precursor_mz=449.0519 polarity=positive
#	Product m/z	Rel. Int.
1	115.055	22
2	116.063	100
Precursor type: [M+H]+. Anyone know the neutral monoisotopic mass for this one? 448.0456. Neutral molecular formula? C20H21BrN2O3S. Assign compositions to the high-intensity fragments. 116.063 C9H8+, 115.055 C9H7+. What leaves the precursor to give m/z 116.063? C11H14BrN2O3S. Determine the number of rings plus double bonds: 11. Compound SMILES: CS(=O)(=O)N1CCN(C(=O)C2(c3cccc(Br)c3)CC2)Cc2ccccc21. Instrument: Bruker timsTOF Pro 2. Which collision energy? 60 eV. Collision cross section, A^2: 189.6.
